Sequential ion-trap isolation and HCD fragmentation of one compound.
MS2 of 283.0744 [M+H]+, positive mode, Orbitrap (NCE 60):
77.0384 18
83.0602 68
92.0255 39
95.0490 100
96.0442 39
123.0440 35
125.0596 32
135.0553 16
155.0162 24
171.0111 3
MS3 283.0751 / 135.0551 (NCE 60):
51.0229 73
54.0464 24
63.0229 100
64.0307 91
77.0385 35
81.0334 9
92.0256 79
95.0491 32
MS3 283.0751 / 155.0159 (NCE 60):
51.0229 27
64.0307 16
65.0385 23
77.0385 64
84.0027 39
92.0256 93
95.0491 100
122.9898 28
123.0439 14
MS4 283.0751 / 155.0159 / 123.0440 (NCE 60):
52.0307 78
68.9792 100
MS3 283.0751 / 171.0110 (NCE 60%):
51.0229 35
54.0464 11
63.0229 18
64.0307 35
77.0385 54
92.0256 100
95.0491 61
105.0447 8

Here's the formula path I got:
C12H15N2O4S+, minus C5H8N2O2 gives C7H7O2S+, minus S gives C7H7O2+
C12H15N2O4S+, minus C5H8N2O gives C7H7O3S+
{"formula": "C12H14N2O4S", "smiles": "o1cnc(C)c1CNS(=O)(=O)c1ccc(OC)cc1"}
